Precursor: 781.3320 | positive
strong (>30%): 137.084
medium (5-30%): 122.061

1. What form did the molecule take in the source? [2M+H]+
2. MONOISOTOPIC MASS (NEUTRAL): 390.1613
3. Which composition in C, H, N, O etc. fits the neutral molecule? C20H26N2O4S
4. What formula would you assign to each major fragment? 122.061 C7H8NO+
5. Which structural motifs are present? amide, methoxy, aniline nitrogen, sulfonamide, benzene ring
6. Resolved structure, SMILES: CCC(C)(C)NC(=O)c1ccc(S(=O)(=O)N(C)c2ccccc2OC)cc1
7. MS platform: Bruker timsTOF Pro 2
8. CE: 60 eV
9. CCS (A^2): 277.3
